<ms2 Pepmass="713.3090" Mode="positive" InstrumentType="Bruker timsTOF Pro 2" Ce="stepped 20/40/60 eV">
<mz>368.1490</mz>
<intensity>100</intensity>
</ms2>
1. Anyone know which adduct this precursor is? [2M+Na]+
2. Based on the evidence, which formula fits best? C20H19N5O
3. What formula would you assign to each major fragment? 368.1490 C20H19N5NaO+
4. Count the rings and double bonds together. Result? 14
